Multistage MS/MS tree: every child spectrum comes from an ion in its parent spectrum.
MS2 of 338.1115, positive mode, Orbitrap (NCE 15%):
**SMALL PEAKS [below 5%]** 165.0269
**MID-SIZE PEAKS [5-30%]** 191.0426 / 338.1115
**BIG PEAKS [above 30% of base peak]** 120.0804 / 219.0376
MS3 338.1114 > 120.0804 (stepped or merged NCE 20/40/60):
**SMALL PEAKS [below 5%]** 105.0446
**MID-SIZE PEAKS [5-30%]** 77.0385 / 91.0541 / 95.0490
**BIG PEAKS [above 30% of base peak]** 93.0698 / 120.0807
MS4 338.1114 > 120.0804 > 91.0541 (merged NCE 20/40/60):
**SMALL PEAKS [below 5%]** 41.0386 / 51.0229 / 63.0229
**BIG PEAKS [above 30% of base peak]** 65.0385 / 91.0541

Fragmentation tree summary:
C16H15F3N3O2+ -(C8H5F3N2O2)-> C8H10N+ -(CH3N)-> C7H7+
1. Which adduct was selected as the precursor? [M+H]+
2. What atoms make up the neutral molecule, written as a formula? C16H14F3N3O2
3. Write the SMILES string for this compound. CC(C(=O)N1Cc2ccccc2C1)n1nc(C(F)(F)F)ccc1=O
